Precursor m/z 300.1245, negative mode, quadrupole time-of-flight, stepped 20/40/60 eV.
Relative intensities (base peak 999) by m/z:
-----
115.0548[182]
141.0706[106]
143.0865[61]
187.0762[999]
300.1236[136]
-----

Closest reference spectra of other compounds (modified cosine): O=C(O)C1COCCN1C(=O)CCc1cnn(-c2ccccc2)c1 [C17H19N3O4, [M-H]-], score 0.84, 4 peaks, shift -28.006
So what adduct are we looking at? [M-H]-
Q: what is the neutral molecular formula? C17H19NO4
IHD? 9
Groups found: carboxylic acid; amide; benzene ring; morpholine
Proposed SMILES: O=C(O)C1COCCN1C(=O)C1CC12CCc1ccccc12
